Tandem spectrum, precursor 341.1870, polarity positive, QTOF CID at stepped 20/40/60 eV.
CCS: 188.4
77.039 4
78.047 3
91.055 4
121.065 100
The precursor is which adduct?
[M+H]+
Mass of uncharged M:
340.1787
What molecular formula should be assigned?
C20H24N2O3
What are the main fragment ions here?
121.065 C8H9O+, 91.055 C7H7+, 78.047 C6H6+, 77.039 C6H5+
Which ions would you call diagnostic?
121.065 = methoxybenzyl, 91.055 = benzyl/tropylium, 77.039 = phenyl
Best-matching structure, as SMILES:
COc1ccc(CN2CCN(C(=O)C3CC3c3ccco3)CC2)cc1
